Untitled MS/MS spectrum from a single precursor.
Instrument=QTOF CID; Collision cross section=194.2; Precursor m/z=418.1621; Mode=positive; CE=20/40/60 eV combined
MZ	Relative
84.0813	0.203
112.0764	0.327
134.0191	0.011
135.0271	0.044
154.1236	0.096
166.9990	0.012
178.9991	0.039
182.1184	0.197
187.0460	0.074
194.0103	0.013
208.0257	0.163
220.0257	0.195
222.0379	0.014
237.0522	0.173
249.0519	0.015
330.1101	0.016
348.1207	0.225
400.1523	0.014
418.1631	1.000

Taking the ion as [M+H]+, the neutral mass is 418.1621 - 1.0073 = 417.1548 Da.
Of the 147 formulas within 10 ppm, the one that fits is C21H27N3O2S2 (+0.8 ppm, RDBE 10).
Fragment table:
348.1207 C17H22N3OS2+, loss of C4H6O
237.0522 C11H13N2S2+, loss of C10H15NO2
220.0257 C11H10NS2+, loss of C10H18N2O2
208.0257 C10H10NS2+, loss of C11H18N2O2
187.0460 C11H9NS+, loss of C10H19N2O2S
182.1184 C10H16NO2+, loss of C11H12N2S2
154.1236 C9H16NO+, loss of C12H12N2OS2
112.0764 C6H10NO+, loss of C15H18N2OS2
84.0813 C5H10N+, loss of C16H18N2O2S2; tetrahydropyridinium (piperidine type)
Structural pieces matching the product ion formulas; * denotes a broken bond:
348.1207 *N1CCCC(C(=O)N2CCc3sc(-c4csc(C)n4)cc3C2)C1
237.0522 *N1CCc2sc(-c3csc(C)n3)cc2C1
220.0257 *CCc1sc(-c2csc(C)n2)cc1C*
182.1184 *C(=O)C1CCCN(C(=O)CCC)C1
Result: 1-{3-[2-(2-methyl-1,3-thiazol-4-yl)-4H,5H,6H,7H-thieno[3,2-c]pyridine-5-carbonyl]piperidin-1-yl}butan-1-one | C21H27N3O2S2 | c1(C)nc(-c2cc3c(s2)CCN(C(=O)C2CCCN(C(=O)CCC)C2)C3)cs1
